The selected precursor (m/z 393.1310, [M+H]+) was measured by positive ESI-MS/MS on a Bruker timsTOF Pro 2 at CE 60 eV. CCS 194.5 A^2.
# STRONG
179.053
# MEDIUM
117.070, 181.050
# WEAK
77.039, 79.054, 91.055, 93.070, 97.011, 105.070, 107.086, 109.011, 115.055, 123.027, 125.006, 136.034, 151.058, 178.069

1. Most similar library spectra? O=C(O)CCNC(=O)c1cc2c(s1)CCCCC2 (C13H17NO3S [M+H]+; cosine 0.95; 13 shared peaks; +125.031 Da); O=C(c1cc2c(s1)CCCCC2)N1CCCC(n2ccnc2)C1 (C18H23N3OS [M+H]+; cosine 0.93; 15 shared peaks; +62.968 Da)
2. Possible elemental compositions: C19H24N2O3S2 (+2.3 ppm), C15H20F3N4O3P (+3.1 ppm), C21H25ClO3S (+6.2 ppm); 159 CHNOPSFCl formulas within 10 ppm
3. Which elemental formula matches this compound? C19H24N2O3S2
4. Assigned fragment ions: 179.053 C10H11OS+; 125.006 C6H5OS+; 123.027 C7H7S+; 91.055 C7H7+
5. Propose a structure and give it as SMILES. CN(C)S(=O)(=O)c1ccccc1CNC(=O)c1cc2c(s1)CCCCC2
6. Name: N-{[2-(dimethylsulfamoyl)phenyl]methyl}-4H,5H,6H,7H,8H-cyclohepta[b]thiophene-2-carboxamide
